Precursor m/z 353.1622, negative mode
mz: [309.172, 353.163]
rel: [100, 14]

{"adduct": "[M-H]-", "candidate_formulas": "C19H22N4O3 (+0.8 ppm), C19H30O2S2 (+2.1 ppm), C19H22F4N2 (-6.9 ppm); 53 CHNOPSFCl formulas within 10 ppm", "formula": "C19H22N4O3", "fragments": "309.172 C18H21N4O-", "smiles": "CCN1CCN(c2ccccc2NC(=O)c2ccc(C(=O)O)nc2)CC1", "instrument": "Bruker timsTOF Pro 2", "collision_energy": "20 eV", "ccs": "187.1"}
